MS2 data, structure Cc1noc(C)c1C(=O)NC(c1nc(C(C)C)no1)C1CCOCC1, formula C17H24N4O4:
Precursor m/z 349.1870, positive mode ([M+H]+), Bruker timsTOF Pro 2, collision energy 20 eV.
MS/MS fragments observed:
**Big peaks (>30%)** 349.188 [C17H25N4O4+] 124.040 [C6H6NO2+]
**Mid-size peaks (5-30%)** 237.124 [C12H17N2O3+] 82.029 [C4H4NO+]
**Small peaks (<5%)** 209.129 [C11H17N2O2+]
Ion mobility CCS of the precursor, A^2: 183.5
